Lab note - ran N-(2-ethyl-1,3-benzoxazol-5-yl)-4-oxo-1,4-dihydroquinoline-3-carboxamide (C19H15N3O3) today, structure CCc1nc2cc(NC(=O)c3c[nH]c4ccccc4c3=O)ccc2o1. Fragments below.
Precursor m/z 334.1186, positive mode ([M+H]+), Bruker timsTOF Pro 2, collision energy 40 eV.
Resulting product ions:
Strong (> 30 %):
163.087 172.040
Medium (5–30 %):
116.050 144.045 189.067 316.108
Weak (≤ 5 %):
128.051 148.063
Collision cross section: 183.4
